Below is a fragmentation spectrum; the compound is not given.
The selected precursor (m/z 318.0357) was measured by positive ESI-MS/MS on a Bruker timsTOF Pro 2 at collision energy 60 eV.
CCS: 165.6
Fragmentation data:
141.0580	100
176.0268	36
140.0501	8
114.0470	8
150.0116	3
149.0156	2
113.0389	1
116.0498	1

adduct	[M+H]+
formula	C16H12ClNO2S
smiles	O=S(=O)(Cc1ccc(Cl)c2cccnc12)c1ccccc1
